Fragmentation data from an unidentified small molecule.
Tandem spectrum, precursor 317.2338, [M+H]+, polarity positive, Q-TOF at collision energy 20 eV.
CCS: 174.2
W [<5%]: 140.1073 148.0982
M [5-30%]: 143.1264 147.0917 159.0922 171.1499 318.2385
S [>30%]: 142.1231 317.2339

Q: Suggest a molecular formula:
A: C18H28N4O
Q: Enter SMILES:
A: CCn1c(CNCC2CCN(CCO)CC2)nc2ccccc21
